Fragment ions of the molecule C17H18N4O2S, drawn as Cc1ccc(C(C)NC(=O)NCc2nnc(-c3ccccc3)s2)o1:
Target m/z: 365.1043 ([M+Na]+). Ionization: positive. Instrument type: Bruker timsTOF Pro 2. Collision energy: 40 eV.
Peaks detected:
[91.0552:79]
[105.0683:42]
[109.0651:999]
[158.0991:51]
[214.0423:127]
[257.0435:71]
[257.0491:52]
[365.1065:60]
Ion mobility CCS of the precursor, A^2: 183.8
